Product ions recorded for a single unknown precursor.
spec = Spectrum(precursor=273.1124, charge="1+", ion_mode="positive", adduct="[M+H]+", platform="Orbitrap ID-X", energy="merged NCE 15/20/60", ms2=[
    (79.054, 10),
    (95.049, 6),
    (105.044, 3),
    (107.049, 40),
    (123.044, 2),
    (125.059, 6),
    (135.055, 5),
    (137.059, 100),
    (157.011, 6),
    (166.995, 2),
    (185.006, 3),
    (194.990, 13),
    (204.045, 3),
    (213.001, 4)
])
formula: C16H16O4
np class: Shikimates and Phenylpropanoids / Flavonoids / Chalcones
smiles: COc1cc(O)ccc1CCC(=O)c1ccc(O)cc1
name: Loureirin C
reported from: Dracaena draco, Dracaena cochinchinensis and 2 more
